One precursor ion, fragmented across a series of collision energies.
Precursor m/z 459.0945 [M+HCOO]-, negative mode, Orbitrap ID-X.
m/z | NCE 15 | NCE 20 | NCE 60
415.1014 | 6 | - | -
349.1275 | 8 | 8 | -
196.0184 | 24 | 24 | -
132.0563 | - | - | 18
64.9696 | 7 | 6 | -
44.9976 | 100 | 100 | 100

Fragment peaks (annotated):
196.0184 C7H6N3O2S-, 132.0563 C7H6N3-
Composition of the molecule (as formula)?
C20H16F2N4O2S
Structure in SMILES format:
Cc1nnc2ccc(S(=O)(=O)N(Cc3ccccc3)c3cc(F)cc(F)c3)cn12
